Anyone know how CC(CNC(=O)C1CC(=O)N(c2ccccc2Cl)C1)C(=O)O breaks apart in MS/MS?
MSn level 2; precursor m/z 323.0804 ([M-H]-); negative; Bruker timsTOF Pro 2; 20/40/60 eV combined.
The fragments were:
MAJOR at m/z 98.024 110.024 196.061 323.080.
MODERATE at m/z 126.012 184.062 237.044.
MINOR at m/z 70.029 102.056.
